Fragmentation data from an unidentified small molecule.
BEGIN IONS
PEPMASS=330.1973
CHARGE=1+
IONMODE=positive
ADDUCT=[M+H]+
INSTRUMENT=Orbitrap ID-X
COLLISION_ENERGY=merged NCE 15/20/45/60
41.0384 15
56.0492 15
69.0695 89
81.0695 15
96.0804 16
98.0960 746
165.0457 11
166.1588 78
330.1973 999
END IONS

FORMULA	C19H24FN3O
SMILES	O=c1c2ccc(F)cc2ncn1CC1CCN(C2CCCC2)CC1
